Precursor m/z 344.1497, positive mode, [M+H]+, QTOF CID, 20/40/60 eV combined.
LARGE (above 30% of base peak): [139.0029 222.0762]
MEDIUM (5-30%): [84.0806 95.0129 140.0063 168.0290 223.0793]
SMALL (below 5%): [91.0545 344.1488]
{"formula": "C19H21NO5", "smiles": "Cc1cccc(C)c1OC1CCN(C(=O)c2ccc(C(=O)O)o2)CC1", "name": "5-[4-(2,6-dimethylphenoxy)piperidine-1-carbonyl]furan-2-carboxylic acid"}
